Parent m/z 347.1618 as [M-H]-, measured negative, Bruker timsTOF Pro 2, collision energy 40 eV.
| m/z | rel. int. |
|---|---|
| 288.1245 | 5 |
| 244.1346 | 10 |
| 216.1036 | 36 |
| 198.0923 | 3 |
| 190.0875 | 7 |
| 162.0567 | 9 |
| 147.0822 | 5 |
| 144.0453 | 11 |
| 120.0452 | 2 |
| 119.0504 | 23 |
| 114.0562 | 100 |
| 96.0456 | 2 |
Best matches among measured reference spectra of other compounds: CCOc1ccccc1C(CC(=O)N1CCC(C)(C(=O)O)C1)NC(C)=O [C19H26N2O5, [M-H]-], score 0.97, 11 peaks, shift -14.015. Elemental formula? C18H24N2O5. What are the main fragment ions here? 216.1036 C13H14NO2-, 119.0504 C8H7O-, 114.0562 C5H8NO2-. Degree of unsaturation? 8. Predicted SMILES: CCOc1ccccc1C(CC(=O)N1CCC(C(=O)O)C1)NC(C)=O. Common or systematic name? 1-[3-acetamido-3-(2-ethoxyphenyl)propanoyl]pyrrolidine-3-carboxylic acid.
